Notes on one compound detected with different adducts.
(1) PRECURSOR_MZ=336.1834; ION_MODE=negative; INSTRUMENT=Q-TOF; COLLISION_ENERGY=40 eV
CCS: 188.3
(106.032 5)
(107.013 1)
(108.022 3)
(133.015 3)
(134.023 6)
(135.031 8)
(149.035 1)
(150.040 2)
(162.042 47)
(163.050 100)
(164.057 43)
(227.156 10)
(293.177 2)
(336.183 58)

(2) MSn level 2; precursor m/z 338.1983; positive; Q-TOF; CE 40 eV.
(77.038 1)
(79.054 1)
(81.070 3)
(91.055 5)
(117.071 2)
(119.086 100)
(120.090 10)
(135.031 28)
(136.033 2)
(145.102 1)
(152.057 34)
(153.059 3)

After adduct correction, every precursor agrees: 337.1907 from 336.1834 as [M-H]-; 337.1910 from 338.1983 as [M+H]+.
- Neutral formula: C19H23N5O
- Major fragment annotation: from the [M+H]+ precursor, 152.057 C5H6N5O+; 135.031 C5H3N4O+; 119.086 C9H11+; 91.055 C7H7+
- Proposed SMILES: Cc1ccc(C2(CNc3nc4[nH]ncc4c(=O)[nH]3)CCCC2)c(C)c1
